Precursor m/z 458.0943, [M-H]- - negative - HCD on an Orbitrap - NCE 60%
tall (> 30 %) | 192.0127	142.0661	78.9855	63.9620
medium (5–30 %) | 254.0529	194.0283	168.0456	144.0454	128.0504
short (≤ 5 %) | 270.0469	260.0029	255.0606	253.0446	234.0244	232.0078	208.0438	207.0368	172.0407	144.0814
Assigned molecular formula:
C22H22ClN3O4S
Canonical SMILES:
c1cccc2c(S(=O)(=O)CC(=O)Nc3cccc(Cl)c3)cn(CC(=O)N3CCCC3)c12
